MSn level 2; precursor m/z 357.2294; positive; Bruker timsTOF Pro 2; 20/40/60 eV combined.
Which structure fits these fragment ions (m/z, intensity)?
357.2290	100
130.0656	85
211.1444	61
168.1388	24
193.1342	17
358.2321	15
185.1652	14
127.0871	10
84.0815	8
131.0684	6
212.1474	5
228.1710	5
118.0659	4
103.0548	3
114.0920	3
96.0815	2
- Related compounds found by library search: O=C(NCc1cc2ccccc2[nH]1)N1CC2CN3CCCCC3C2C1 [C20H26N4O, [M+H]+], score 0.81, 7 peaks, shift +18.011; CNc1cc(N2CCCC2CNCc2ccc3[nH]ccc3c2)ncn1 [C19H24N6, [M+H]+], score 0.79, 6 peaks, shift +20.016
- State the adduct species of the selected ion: [M+H]+
- Monoisotopic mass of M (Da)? 356.2212
- Which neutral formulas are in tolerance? C15H31F3N4S (-0.1 ppm), C20H28N4O2 (+2.5 ppm), C15H34FN2O4P (-5.3 ppm); 33 CHNOPSFCl formulas within 10 ppm
- Best-fit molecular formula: C20H28N4O2
- Fragment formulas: 211.1444 C11H19N2O2+; 168.1388 C10H18NO+; 130.0656 C9H8N+
- Functional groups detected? alcohol; tertiary amine; urea; benzene ring; indole; piperidine
- Record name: 1-[1-(2-hydroxycyclopentyl)piperidin-4-yl]-3-[(1H-indol-2-yl)methyl]urea
- Please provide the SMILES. O=C(NCc1cc2ccccc2[nH]1)NC1CCN(C2CCCC2O)CC1
